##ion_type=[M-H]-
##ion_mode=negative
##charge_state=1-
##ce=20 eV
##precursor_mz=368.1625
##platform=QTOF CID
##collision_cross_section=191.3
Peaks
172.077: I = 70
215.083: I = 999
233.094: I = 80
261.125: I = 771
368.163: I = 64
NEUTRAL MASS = 369.1689
CANDIDATE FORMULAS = C20H23N3O4 (+2.5 ppm), C21H24FN3S (+6.2 ppm), C17H27N3O4S (-6.6 ppm); 64 CHNOPSFCl formulas within 10 ppm
FORMULA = C20H23N3O4
FRAGMENTS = 261.125 C14H17N2O3-; 233.094 C12H13N2O3-; 215.083 C12H11N2O2-; 172.077 C11H10NO-
SMILES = CCOc1ccccc1C(=O)N1CCCC1C(=O)NCc1ccc(O)nc1
